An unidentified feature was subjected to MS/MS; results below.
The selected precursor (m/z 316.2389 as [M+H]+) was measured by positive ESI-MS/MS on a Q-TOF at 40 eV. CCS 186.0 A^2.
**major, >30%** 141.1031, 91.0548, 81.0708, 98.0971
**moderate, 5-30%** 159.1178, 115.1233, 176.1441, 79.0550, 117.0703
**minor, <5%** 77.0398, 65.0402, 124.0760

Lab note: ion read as [M+H]+, so M = 316.2389 - 1.0073 = 315.2316 Da.
The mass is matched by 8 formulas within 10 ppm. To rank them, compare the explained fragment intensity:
C19H29N3O +1.8 ppm, 82%
C16H30FN3O2 -1.8 ppm, 48%
C16H33N3OS -8.9 ppm, 48%
The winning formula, C19H29N3O, shows a +1.8 ppm deviation and RDBE 7.
Main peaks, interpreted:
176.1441 C12H18N+, loss of C7H12N2O
159.1178 C12H15+, loss of C7H15N3O
141.1031 C7H13N2O+, loss of C12H17N
115.1233 C6H15N2+, loss of C13H15NO
98.0971 C6H12N+, loss of C13H18N2O
91.0548 C7H7+, loss of C12H23N3O; benzyl/tropylium
81.0708 C6H9+, loss of C13H21N3O
Fragmentation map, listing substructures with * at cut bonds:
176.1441 *NC1CCCC(c2ccccc2)C1
159.1178 *C1CCCC(c2ccccc2)C1
141.1031 *C(=O)NC1CCCC(N)C1
115.1233 *NC1CCCC(N)C1
Identity: 3-(3-aminocyclohexyl)-1-(3-phenylcyclohexyl)urea, C19H29N3O, structure NC1CCCC(NC(=O)NC2CCCC(c3ccccc3)C2)C1.
